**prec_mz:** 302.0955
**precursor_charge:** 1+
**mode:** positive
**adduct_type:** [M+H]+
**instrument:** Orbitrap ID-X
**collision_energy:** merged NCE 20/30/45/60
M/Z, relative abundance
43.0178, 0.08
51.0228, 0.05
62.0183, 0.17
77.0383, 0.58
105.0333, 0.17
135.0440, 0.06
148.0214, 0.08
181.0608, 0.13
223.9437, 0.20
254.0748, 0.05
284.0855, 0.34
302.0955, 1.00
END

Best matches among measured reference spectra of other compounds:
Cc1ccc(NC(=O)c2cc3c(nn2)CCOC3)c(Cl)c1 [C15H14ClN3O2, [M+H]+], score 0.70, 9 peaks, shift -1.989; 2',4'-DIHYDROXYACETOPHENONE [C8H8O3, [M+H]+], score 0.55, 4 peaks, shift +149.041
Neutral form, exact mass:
301.0885
Which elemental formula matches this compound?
C15H15N3O2S
Which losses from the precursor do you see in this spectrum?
H2O (water) to 284.0855
Structure, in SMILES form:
c12nnc(C(=O)Nc3ccccc3SC)cc1COCC2
